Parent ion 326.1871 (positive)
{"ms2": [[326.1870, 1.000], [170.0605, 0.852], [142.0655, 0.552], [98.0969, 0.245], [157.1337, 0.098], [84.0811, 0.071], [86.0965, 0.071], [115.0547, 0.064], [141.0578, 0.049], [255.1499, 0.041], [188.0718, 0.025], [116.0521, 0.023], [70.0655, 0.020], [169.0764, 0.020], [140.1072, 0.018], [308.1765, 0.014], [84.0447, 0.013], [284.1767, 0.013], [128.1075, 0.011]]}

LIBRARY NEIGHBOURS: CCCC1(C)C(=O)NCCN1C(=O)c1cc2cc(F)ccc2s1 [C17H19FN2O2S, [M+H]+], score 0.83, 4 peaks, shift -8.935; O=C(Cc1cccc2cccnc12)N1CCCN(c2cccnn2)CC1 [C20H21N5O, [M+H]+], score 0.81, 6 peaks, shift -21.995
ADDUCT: [M+H]+
CANDIDATE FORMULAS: C19H23N3O2 (+2.4 ppm), C17H28NO3P (-2.6 ppm), C16H27ClF3N (+4.3 ppm), C12H20FN9O (+7.2 ppm), C16H27N3O2S (-7.9 ppm); 28 CHNOPSFCl formulas within 10 ppm
FORMULA: C19H23N3O2
PRECURSOR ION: C19H24N3O2+
FRAGMENTS: 170.0605 C11H8NO+; 157.1337 C8H17N2O+; 142.0655 C10H8N+
RDBE: 10
SMILES: O=C(Cc1ccc2cccnc2c1)N1CCCCCNC(=O)CC1
INSTRUMENT: Bruker timsTOF Pro 2
COLLISION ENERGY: 20/40/60 eV combined
CCS: 170.5
